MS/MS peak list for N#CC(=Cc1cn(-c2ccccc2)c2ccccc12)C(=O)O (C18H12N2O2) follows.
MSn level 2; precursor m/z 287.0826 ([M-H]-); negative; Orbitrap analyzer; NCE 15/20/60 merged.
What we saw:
116.0503 9 C8H6N-
167.0612 97 C11H7N2-
243.0919 100 C17H11N2-
